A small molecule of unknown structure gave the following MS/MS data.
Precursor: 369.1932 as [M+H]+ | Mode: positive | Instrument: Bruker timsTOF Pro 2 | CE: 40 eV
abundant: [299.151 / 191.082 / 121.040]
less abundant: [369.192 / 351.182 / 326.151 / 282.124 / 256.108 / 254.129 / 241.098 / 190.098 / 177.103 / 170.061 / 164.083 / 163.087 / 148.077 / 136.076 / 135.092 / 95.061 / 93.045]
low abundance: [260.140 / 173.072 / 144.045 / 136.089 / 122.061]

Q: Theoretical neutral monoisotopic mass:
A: 368.1848
Q: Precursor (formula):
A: C20H25N4O3+
Q: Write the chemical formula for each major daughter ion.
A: 299.151 C16H19N4O2+; 256.108 C14H14N3O2+; 254.129 C15H16N3O+; 191.082 C10H11N2O2+; 177.103 C10H13N2O+; 164.083 C8H10N3O+; 163.087 C9H11N2O+; 121.040 C6H5N2O+
Q: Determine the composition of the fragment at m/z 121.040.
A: C6H5N2O+
Q: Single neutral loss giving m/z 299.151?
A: C4H6O
Q: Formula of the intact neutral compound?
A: C20H24N4O3
Q: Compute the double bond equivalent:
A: 11
Q: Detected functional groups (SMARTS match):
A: amide; phenol; aniline nitrogen; benzene ring; pyridine; piperazine
Q: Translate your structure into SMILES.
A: CC(C)C(=O)Nc1cc(C(=O)N2CCN(c3cccc(O)c3)CC2)ccn1
Q: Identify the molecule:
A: N-{4-[4-(3-hydroxyphenyl)piperazine-1-carbonyl]pyridin-2-yl}-2-methylpropanamide
